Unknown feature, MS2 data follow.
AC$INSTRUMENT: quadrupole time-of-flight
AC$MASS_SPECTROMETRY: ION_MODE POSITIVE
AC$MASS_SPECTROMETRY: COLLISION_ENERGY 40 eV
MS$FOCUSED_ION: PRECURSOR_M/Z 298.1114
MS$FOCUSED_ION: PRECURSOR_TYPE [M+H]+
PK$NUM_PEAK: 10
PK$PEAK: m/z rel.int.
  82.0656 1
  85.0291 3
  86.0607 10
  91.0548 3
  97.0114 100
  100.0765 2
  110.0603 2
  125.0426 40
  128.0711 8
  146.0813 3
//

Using [M+H]+, the arithmetic 298.1114 - 1.0073 gives 297.1041 Da for M.
Candidates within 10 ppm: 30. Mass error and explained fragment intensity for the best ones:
C11H20FNO5S -1.7 ppm, 98%
C14H19NO4S +2.2 ppm, 100%
C8H20N5O3PS +5.6 ppm, 100%
Tied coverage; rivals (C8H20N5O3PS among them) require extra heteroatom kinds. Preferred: C14H19NO4S, +2.2 ppm, RDBE 6.
Fragment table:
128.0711 C6H10NO2+, loss of C8H10O2S
125.0426 C7H9S+, loss of C7H11NO4
97.0114 C5H5S+, loss of C9H15NO4
86.0607 C4H8NO+, loss of C10H12O3S
Bond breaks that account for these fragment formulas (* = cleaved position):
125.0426 *C(C)Cc1cccs1
97.0114 *Cc1cccs1
86.0607 *C1CN(*)CCO1
Record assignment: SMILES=c1ccsc1CC(C)C(=O)N1CCOC(CC(=O)O)C1; formula=C14H19NO4S
